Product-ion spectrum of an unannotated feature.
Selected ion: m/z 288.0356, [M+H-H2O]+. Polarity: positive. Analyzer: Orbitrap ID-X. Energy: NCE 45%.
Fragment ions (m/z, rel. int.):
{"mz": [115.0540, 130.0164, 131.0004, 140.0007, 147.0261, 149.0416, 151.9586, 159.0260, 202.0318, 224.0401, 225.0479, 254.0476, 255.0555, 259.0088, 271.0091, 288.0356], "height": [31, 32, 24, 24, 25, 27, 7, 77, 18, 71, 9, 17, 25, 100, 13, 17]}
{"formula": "C14H12ClN3OS", "smiles": "OC(CNc1ncc(Cl)cn1)c1csc2ccccc12"}
